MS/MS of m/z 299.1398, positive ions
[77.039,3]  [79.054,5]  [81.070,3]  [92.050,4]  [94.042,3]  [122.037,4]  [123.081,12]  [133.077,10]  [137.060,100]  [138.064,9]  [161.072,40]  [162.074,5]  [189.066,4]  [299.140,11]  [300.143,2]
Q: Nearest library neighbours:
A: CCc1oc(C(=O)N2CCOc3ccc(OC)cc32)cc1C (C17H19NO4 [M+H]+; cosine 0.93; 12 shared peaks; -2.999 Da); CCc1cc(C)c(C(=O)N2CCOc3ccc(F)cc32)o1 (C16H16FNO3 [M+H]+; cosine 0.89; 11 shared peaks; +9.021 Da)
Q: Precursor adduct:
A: [M+H]+
Q: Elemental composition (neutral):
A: C17H18N2O3
Q: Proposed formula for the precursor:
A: C17H19N2O3+
Q: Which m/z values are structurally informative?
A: 77.039 = phenyl
Q: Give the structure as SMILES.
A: CCc1cc(C)c(C(=O)N2CC(=O)N(C)c3ccccc32)o1
Q: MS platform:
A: Bruker timsTOF Pro 2
Q: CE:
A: stepped 20/40/60 eV
Q: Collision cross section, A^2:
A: 168.8
